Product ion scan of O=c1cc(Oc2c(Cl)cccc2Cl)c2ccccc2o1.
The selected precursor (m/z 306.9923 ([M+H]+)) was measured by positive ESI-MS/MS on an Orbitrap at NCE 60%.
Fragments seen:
89.0381 <12.3>
90.0460 <40.4>
102.0460 <19.2> <C8H6+>
118.0410 <89.1> <C8H6O+>
121.0280 <12.3>
146.0362 <17.2> <C9H6O2+>
165.0697 <100.0>
181.0648 <13.3>
199.0308 <45.6>
228.0339 <53.5> <C14H9ClO+>
